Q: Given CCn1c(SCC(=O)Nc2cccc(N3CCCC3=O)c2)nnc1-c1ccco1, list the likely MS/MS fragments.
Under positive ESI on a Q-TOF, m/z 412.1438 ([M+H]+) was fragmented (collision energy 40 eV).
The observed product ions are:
238.047 ... 6
236.050 ... 100
208.054 ... 9
194.039 ... 31
149.035 ... 19
122.060 ... 12
121.040 ... 32
94.029 ... 11
